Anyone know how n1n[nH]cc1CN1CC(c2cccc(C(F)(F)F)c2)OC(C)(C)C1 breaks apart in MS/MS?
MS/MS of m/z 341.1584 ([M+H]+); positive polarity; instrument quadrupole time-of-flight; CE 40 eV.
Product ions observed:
"272.126","51"
"242.115","100"
"241.107","22"
"226.085","27"
"200.069","22"
"159.042","31"
"84.081","37"
"82.041","25"
CCS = 183.7
